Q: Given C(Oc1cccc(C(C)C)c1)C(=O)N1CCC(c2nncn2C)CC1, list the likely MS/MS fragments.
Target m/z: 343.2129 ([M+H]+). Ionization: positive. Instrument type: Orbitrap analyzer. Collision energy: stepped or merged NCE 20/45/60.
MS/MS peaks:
strong (>30%): 343.2120 [C19H27N4O2+] 110.0711 [C5H8N3+] 207.1241 [C10H15N4O+]
medium (5-30%): 96.0805 [C6H10N+] 82.0649 [C5H8N+] 91.0540 [C7H7+] 167.1292 [C8H15N4+] 84.0554 [C3H6N3+] 107.0489 [C7H7O+] 137.0959 [C9H13O+] 150.1025 [C8H12N3+]
weak (<5%): 126.0660 165.1135 [C8H13N4+] 149.0961 [C10H13O+] 325.2023 [C19H25N4O+] 240.1388 [C16H18NO+] 152.1068 79.0540 [C6H7+] 124.0867 [C6H10N3+]
